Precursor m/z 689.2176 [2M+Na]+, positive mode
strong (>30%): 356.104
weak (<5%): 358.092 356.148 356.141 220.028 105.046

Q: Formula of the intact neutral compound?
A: C16H19N3O3S
Q: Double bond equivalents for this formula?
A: 9
Q: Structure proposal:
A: N#CCCN(CC1CCC1)S(=O)(=O)Cc1noc2ccccc12
Q: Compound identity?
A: 1-(1,2-benzoxazol-3-yl)-N-(2-cyanoethyl)-N-(cyclobutylmethyl)methanesulfonamide
Q: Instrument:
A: Bruker timsTOF Pro 2
Q: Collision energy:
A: 60 eV
Q: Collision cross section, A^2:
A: 254.1
